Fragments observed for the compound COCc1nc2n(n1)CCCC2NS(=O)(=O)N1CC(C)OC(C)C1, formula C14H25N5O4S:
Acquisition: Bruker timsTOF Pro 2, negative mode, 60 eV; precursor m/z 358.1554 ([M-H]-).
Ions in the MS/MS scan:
large, > 30 % | 112.0522; 80.0262
medium, 5–30 % | 78.9735; 77.9662; 63.9631
small, ≤ 5 % | 82.0410
